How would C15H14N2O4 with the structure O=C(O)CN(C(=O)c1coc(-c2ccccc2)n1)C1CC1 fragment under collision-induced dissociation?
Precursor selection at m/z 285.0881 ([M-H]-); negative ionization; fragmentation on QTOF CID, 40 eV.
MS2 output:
117.035:100 144.045:16 138.056:11 135.020:8 77.039:7 94.066:6 158.060:5 81.034:4 148.030:3 92.050:3 163.052:3
